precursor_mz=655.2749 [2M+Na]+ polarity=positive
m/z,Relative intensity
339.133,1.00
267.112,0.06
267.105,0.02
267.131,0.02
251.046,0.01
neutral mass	316.1423
formula	C17H20N2O4
fragments	339.133 C17H20N2NaO4+; 267.112 C14H16N2NaO2+
smiles	CCOC(=O)c1cc(NC(=O)COC(C)C)c2ccccc2n1
instrument	Bruker timsTOF Pro 2
collision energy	60 eV
ccs	265.4
